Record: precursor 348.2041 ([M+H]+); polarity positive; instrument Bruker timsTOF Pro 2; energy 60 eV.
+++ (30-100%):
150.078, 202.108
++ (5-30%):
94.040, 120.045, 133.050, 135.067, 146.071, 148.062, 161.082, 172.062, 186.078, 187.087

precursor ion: C17H26N5O3+
formula: C17H25N5O3
rdbe: 8
smiles: C1OCC1(CO)Cn1cnc2c(N(C)C3CC(OCC)C3)ncnc21
